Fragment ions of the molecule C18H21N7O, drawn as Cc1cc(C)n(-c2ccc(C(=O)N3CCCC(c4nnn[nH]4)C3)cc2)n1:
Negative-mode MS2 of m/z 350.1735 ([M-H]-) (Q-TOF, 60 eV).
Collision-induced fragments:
* 95.061:100
* 129.047:3
* 130.062:4
* 130.066:13
* 156.069:49
* 171.093:33
* 195.094:6
* 264.116:3
Ion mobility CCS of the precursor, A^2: 201.0
